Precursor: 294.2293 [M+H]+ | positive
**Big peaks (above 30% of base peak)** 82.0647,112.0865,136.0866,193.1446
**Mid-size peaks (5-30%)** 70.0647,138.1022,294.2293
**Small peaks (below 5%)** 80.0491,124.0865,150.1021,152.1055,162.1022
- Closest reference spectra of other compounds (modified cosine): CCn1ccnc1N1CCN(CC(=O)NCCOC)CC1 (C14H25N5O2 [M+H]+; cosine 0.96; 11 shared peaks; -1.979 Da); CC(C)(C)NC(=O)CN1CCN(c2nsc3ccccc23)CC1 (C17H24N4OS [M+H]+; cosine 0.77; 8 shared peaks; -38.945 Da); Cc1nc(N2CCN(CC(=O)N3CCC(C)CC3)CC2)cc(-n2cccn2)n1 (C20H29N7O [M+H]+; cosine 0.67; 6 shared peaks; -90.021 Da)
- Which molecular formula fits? C15H27N5O
- Substructures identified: amide, tertiary amine, piperazine, imidazole
- Top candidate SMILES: C1CN(CC(=O)N(CC)CC)CCN1c1nccn1CC
- Instrument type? Orbitrap ID-X
- Collision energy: NCE 45%
